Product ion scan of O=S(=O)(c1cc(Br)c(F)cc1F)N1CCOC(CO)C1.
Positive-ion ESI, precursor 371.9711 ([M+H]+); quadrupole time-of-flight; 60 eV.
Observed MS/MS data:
intense, > 30 % at m/z 86.0601 [C4H8NO+]; 112.0126 [C6H2F2+]; 190.9298 [C6H2BrF2+]; 190.9351; 206.9256.
Collision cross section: 175.1
